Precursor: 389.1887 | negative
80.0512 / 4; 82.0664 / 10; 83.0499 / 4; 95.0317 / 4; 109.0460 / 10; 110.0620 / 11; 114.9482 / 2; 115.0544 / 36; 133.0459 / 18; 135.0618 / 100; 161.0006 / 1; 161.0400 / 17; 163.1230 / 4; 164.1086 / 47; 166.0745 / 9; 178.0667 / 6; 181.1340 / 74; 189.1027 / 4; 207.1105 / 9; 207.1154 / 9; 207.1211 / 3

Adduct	[M+HCOO]-
Formula	C20H25FN2O2
Fragments	181.1340 C10H17N2O-, 164.1086 C10H14NO-, 135.0618 C9H8F-, 133.0459 C9H6F-, 115.0544 C9H7-
Smiles	O=C(NC1(C(=O)NCC2CC2)CCCC1)C1CC1c1cccc(F)c1
Instrument	Bruker timsTOF Pro 2
Collision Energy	60 eV
Ccs	193.4
